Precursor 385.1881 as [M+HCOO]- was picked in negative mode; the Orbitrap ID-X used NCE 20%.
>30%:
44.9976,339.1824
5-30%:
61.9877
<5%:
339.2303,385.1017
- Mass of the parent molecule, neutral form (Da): 340.1899
- Formulas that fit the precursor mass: C19H24N4O2 (-0.1 ppm), C12H24N10S (-2.1 ppm), C14H27F3N4S (-2.8 ppm), C14H24F4N4O (+3.7 ppm), C16H30F2O3S (+4.5 ppm); 19 CHNOPSFCl formulas within 5 ppm
- Formula: C19H24N4O2
- Formula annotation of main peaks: 339.1824 C19H23N4O2-
- Substructure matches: amide; benzene ring; pyrazole
- Annotation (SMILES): CC(C)CC(=O)N1CCc2cc(CNC(=O)c3ccnn3C)ccc21
- Name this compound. 1-METHYL-N-{[1-(3-METHYLBUTANOYL)-2,3-DIHYDRO-1H-INDOL-5-YL]METHYL}-1H-PYRAZOLE-5-CARBOXAMIDE
